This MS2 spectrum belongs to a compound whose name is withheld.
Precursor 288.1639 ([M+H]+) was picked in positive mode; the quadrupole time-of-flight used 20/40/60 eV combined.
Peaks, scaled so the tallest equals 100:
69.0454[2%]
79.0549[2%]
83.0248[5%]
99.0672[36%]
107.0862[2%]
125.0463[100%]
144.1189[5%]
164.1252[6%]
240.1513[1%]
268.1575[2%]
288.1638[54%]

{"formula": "C12H19F2N5O", "smiles": "Cn1nncc1NC(=O)NCCC1CCC(F)(F)CC1"}
